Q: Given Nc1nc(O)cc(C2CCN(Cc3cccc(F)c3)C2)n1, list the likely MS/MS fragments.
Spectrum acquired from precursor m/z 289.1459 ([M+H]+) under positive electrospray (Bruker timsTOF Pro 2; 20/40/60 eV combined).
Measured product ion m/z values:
peak 83.029 37
peak 108.054 31 <C5H6N3+>
peak 109.046 468 <C7H6F+>
peak 110.060 29
peak 111.063 37
peak 120.047 48
peak 138.067 81 <C6H8N3O+>
peak 148.050 50 <C7H6N3O+>
peak 152.081 96 <C7H10N3O+>
peak 165.088 53 <C8H11N3O+>
peak 260.118 38 <C14H15FN3O+>
peak 287.129 109
peak 289.146 1000 <C15H18FN4O+>
